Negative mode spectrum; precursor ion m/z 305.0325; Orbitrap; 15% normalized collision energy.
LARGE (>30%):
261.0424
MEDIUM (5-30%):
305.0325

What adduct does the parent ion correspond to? [M-H]-. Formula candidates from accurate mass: C10H15ClF3O3P (-0.5 ppm), C14H11ClN2O4 (-3.1 ppm), C11H11FO9 (+3.5 ppm), C9H8F2N4O6 (-4.6 ppm); 38 CHNOPSFCl formulas within 5 ppm. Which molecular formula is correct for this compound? C14H11ClN2O4. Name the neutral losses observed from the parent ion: CO2 (carbon dioxide) to 261.0424. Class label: Organic acids and derivatives > Carboxylic acids and derivatives > Amino acids, peptides, and analogues. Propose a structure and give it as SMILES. O=C(O)CNC(=O)c1ncc(-c2cccc(Cl)c2)cc1O. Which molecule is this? Vadadustat.
